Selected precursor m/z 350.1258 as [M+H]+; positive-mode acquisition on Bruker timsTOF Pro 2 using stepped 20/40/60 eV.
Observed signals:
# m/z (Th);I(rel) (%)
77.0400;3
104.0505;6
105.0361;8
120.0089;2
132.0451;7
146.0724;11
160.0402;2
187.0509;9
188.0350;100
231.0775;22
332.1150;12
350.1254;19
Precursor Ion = C18H16N5O3+
Neutral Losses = H2O (water) to 332.1150
Formula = C18H15N5O3
Rdbe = 14
Smiles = N#Cc1cccnc1NCCNC(=O)c1ccc(-c2ccco2)[nH]c1=O
